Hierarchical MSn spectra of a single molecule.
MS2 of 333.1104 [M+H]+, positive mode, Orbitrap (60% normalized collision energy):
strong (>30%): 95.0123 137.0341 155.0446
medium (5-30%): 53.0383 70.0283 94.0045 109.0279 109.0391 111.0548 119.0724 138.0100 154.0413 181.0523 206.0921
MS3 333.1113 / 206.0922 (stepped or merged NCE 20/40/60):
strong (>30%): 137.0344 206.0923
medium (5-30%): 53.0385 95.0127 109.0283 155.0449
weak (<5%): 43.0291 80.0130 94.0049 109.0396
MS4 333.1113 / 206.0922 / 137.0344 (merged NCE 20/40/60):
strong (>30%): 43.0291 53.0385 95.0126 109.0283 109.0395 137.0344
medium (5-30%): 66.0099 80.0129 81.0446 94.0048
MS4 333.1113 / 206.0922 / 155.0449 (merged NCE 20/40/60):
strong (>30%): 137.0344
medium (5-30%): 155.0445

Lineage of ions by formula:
C16H18ClN4O2+, minus C6H6ClN gives C10H12N3O2+, minus C4H7N gives C6H5N2O2+
Question: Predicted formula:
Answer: C16H17ClN4O2
Question: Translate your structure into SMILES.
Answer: C(=O)(c1ccc(=O)n(C)n1)N1CCN(c2ccccc2Cl)CC1
